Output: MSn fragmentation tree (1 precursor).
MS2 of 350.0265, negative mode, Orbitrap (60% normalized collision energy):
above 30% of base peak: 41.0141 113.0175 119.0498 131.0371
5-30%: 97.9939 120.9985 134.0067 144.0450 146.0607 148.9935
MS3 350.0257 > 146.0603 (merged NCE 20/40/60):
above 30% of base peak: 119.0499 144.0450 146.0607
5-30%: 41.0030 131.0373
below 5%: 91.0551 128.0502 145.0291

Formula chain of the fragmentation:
C14H12N3O4S2- -(C5H4N2O3S2)-> C9H8NO-
1. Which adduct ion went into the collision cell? [M-H]-
2. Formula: C14H13N3O4S2
3. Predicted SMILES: Cc1cnc(NC(=O)C2=C(O)c3ccccc3S(=O)(=O)N2C)s1
4. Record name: meloxicam
